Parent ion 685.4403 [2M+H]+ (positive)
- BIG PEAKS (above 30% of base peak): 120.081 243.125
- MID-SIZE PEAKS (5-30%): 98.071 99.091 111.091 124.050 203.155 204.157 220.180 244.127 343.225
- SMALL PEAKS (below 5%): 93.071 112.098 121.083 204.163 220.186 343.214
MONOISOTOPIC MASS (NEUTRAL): 342.2168
Which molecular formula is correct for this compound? C18H26N6O
Parent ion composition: C36H53N12O2+
Give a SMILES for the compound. CN1CCN(Cc2ccc(CNC(=O)Nc3ccn(C)n3)cc2)CC1
Instrument: Bruker timsTOF Pro 2
Collision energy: 60 eV
Collision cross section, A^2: 259.9
